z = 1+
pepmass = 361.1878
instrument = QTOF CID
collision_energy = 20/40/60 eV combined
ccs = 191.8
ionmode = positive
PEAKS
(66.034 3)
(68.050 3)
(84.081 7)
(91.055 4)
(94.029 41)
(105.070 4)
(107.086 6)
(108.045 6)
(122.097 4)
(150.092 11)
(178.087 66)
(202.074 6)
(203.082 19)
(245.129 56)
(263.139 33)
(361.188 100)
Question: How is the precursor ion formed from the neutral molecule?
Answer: [M+H]+
Question: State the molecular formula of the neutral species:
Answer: C18H24N4O4
Question: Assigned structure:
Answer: N1(C(=O)c2cc(O)nc(CC(C)C)c2)CC(O)CC1c1nnc(CC)o1
